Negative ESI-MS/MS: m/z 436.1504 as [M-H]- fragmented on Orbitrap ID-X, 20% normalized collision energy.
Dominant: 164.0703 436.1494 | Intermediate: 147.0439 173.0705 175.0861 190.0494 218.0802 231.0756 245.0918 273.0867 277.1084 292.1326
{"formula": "C23H23N3O6", "smiles": "COc1ccc(-c2ccc(=O)n(CC(=O)NC(Cc3ccccc3)C(=O)O)n2)cc1OC"}
